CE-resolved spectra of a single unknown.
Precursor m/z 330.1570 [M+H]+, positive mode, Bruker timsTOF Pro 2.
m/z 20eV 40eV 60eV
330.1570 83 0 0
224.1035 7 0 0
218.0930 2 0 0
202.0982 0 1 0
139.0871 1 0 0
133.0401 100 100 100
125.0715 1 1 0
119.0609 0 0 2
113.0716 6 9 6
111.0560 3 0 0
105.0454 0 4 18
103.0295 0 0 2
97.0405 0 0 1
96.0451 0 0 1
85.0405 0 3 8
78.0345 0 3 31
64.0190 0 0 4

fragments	133.0401 C7H5N2O+; 105.0454 C6H5N2+; 78.0345 C5H4N+
formula	C16H19N5O3
smiles	CCn1cc(OC2CN(C(=O)c3ccc(C#N)n3C)CC2O)cn1
